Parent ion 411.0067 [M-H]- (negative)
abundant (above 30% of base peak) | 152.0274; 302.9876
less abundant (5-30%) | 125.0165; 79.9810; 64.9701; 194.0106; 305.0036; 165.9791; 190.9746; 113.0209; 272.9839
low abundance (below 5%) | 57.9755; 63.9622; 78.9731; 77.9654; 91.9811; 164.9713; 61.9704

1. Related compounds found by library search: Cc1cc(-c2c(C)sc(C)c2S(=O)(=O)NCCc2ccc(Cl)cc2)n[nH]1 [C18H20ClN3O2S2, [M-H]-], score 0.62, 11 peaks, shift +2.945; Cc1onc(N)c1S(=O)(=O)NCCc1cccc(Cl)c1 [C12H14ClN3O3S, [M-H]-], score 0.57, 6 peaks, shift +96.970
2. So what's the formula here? C17H17ClN2O2S3
3. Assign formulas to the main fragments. 152.0274 C8H7ClN-; 125.0165 C7H6Cl-; 79.9810 H2NO2S-
4. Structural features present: sulfonamide, benzene ring, thiophene, thiazole, aryl chloride
5. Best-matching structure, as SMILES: C(CNS(=O)(=O)c1cc(-c2nc(C)cs2)sc1C)c1ccc(Cl)cc1
6. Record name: N-[2-(4-chlorophenyl)ethyl]-2-methyl-5-(4-methyl-1,3-thiazol-2-yl)thiophene-3-sulfonamide
7. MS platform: Orbitrap ID-X
8. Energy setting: NCE 60
